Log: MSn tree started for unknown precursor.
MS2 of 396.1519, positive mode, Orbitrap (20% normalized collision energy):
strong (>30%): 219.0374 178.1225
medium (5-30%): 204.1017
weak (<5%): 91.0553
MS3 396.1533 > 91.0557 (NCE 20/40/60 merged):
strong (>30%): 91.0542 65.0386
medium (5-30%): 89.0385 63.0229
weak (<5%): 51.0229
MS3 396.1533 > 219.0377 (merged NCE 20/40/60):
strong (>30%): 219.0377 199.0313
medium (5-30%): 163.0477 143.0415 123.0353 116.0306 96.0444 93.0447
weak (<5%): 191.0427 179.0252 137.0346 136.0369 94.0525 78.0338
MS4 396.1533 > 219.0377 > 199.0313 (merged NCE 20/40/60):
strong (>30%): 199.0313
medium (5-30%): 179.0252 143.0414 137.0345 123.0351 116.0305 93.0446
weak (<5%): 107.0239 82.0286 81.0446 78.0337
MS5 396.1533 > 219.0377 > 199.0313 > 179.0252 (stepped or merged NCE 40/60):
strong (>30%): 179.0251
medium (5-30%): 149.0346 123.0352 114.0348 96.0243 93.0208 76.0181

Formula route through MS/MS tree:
C19H21F3N3O3+ -(C11H15NO)-> C8H6F3N2O2+ -(FH)-> C8H5F2N2O2+ -(FH)-> C8H4FN2O2+
Precursor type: [M+H]+. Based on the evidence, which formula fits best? C19H20F3N3O3. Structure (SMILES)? O=C(Nc1cccn(CC(F)(F)F)c1=O)N1CCOC(Cc2ccccc2)C1.
